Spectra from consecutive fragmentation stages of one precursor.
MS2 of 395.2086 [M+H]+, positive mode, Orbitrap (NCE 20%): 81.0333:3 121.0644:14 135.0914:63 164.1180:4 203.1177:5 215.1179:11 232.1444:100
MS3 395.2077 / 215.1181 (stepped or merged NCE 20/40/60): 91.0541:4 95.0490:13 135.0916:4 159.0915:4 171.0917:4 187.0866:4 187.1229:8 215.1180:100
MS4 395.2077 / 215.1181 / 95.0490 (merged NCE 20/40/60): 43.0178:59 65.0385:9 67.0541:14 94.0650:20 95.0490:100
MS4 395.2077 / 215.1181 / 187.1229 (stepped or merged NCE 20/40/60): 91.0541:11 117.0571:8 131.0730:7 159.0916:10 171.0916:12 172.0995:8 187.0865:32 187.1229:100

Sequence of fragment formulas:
C22H27N4O3+, minus C9H12N2O2 gives C13H15N2O+, minus C7H8N2 gives C6H7O+
C22H27N4O3+, minus C9H12N2O2 gives C13H15N2O+, minus CO gives C12H15N2+
formula	C22H26N4O3
smiles	COc1ccc(CNC(=O)N(Cc2ccco2)Cc2nn(C)c3c2CCC3)cc1
